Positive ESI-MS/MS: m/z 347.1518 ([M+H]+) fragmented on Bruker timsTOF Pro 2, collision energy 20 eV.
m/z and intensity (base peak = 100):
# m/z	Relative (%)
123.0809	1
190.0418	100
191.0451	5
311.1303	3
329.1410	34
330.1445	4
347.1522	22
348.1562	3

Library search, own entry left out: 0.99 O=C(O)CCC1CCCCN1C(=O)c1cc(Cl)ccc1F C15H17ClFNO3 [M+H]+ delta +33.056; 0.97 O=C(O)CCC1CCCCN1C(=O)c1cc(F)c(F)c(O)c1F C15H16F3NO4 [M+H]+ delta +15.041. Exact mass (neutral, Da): 346.1441. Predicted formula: C17H19FN4O3. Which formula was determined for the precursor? C17H20FN4O3+. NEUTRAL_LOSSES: H2O (water) to 329.1410. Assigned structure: O=C(O)CCC1CCCCN1C(=O)c1cnn(-c2ccc(F)cc2)n1.
